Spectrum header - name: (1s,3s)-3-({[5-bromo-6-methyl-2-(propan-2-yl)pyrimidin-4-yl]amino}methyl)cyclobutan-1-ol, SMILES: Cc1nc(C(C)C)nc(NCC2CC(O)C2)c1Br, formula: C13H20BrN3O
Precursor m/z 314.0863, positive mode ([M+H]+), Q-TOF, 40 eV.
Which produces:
	160.971 ... 40
	186.975 ... 36
	213.998 ... 244 <C7H9BrN3+>
	215.006 ... 418
	230.029 ... 1000 <C8H13BrN3+>
	240.014 ... 32 <C9H11BrN3+>
	242.029 ... 20 <C9H13BrN3+>
	243.051 ... 21
	254.030 ... 29 <C10H13BrN3+>
	255.037 ... 43
	270.061 ... 869 <C11H17BrN3+>
	296.075 ... 47 <C13H19BrN3+>
	314.087 ... 288 <C13H21BrN3O+>
